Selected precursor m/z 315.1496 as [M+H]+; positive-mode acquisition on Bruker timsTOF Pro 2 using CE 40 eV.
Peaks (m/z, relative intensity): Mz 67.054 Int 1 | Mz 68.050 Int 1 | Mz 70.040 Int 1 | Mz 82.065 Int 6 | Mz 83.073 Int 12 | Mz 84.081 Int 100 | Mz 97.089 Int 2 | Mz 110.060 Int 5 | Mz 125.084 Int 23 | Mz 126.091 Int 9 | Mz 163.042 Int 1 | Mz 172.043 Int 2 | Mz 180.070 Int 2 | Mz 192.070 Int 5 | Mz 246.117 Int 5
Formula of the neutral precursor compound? C13H22N4O3S. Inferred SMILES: CC(C)CS(=O)(=O)CC(=O)N1CCCC(n2cncn2)C1.
